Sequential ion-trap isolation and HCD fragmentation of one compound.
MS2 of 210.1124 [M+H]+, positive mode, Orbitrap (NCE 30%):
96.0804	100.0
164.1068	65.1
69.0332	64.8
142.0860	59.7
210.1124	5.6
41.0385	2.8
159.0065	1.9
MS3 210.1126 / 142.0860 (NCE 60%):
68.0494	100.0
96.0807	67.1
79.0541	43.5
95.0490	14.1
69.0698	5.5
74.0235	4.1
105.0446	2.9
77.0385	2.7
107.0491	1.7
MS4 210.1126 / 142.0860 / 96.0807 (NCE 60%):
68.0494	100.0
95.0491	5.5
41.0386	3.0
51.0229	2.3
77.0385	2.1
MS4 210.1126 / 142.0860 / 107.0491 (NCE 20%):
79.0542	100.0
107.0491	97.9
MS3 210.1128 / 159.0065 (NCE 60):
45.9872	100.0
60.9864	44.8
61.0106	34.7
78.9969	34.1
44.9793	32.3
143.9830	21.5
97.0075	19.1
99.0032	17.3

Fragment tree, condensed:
C11H16NO3+, minus C4H4O gives C7H12NO2+, minus CH2O2 gives C6H10N+
C11H16NO3+, minus C4H4O gives C7H12NO2+, minus H5NO gives C7H7O+
C11H16NO3+, minus C2H13N gives C9H3O3+
1. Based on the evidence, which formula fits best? C11H15NO3
2. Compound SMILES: O=C(O)C1C2CCC(C2)N1C(=O)C1CC1
